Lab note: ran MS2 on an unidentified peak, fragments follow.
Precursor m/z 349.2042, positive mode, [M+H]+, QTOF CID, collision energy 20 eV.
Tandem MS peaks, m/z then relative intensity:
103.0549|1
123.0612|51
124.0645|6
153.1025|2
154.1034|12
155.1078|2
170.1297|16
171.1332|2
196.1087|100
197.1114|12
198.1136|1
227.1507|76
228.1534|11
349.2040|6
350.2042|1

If [M+H]+ is correct, the neutral compound is 349.2042 - 1.0073 = 348.1969 Da.
35 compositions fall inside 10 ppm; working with C18H25FN4O2 (+2.2 ppm; RDBE 8).
Peak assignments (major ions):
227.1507 C10H19N4O2+, loss of C8H7F
196.1087 C9H14N3O2+, loss of C9H12FN
170.1297 C8H16N3O+, loss of C10H10FNO
154.1034 C9H13FN+, loss of C9H13N3O2
123.0612 C8H8F+, loss of C10H18N4O2
Result: 1-[1-(2-fluorophenyl)ethyl]-1-methyl-3-{3-[3-(propan-2-yl)-1,2,4-oxadiazol-5-yl]propyl}urea | C18H25FN4O2 | CC(C)c1noc(CCCNC(=O)N(C)C(C)c2ccccc2F)n1
